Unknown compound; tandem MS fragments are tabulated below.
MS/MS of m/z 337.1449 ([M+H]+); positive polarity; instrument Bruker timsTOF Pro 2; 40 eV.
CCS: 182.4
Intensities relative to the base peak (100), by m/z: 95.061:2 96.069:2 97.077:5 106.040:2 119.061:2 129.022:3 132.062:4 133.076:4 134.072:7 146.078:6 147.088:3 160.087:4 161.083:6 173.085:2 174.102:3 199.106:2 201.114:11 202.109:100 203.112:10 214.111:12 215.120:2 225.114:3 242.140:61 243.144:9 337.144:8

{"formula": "C14H20N6O2S", "groups": "sulfonamide, pyrrolidine, pyrazole", "smiles": "CNS(=O)(=O)C1CCN(c2ccc(-n3nc(C)cc3C)nn2)C1", "name": "1-[6-(3,5-dimethyl-1H-pyrazol-1-yl)pyridazin-3-yl]-N-methylpyrrolidine-3-sulfonamide"}
